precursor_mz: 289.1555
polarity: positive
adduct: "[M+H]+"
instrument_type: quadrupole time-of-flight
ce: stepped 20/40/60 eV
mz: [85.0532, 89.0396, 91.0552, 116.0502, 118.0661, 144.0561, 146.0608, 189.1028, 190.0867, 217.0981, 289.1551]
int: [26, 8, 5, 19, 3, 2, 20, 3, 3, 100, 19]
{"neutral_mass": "288.1474", "precursor_ion": "C16H21N2O3+", "fragments": "217.0981 C12H13N2O2+; 190.0867 C11H12NO2+; 146.0608 C9H8NO+; 116.0502 C8H6N+; 91.0552 C7H7+; 89.0396 C7H5+; 85.0532 C4H7NO+", "diagnostic_ions": "91.0552 = benzyl/tropylium", "formula": "C16H20N2O3", "rdbe": "8", "groups": "amide, nitrile, benzene ring, morpholine", "smiles": "CC1(C)COCCN1C(=O)COc1ccc(CC#N)cc1"}
